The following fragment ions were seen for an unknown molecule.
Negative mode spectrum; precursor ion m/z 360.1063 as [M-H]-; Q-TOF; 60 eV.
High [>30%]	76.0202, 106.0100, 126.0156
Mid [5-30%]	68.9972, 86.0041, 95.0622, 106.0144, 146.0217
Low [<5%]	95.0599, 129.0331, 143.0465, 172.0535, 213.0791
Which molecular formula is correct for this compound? C17H14F3N5O. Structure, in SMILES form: n1c(C)cc(C)n1-c1ccc(NC(=O)c2ccc(C(F)(F)F)cn2)cn1.
